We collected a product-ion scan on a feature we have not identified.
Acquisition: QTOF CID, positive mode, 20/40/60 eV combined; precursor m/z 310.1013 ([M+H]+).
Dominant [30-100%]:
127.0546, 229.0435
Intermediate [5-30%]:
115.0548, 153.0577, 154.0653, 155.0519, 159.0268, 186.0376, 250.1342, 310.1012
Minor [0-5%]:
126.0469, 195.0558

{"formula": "C17H15N3OS", "smiles": "CC(CCC#N)Sc1nnc(-c2ccc3ccccc3c2)o1"}
